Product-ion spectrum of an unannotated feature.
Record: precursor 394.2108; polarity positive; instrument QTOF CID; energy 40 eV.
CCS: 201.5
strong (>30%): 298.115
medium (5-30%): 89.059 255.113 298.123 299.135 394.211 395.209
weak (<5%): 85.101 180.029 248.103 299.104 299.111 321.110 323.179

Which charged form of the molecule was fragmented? [M+Na]+. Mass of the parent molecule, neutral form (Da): 371.2209. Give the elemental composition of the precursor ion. C21H29N3NaO3+. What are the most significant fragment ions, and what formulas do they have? 298.115 C14H17N3NaO3+; 248.103 C12H14N3O3+; 85.101 C6H13+. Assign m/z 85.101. C6H13+. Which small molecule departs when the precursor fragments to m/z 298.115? C7H12. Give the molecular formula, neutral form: C21H29N3O3. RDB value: 9. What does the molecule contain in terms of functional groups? amide; piperidine; furan. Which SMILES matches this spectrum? Cc1occc1C(=O)N1CCCC(Cc2nc(C3CCCCCC3)no2)C1.
